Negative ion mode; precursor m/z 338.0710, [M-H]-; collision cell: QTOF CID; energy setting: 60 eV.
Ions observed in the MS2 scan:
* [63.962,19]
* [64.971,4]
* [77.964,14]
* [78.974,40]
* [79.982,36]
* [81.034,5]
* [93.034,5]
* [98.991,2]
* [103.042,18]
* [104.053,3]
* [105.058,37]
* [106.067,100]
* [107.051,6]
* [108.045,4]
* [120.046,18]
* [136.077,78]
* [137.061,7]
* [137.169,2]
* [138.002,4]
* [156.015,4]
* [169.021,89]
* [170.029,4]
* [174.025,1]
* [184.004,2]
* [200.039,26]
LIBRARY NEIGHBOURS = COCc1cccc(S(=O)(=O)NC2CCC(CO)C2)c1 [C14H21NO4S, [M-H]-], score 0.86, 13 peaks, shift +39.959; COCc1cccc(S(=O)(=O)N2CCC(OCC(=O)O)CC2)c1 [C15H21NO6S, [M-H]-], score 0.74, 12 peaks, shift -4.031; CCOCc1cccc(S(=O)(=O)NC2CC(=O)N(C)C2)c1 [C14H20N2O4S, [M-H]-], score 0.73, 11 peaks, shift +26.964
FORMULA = C15H17NO6S
RDBE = 8
SMILES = COCc1cc(C(=O)O)cc(S(=O)(=O)NCc2ccoc2C)c1
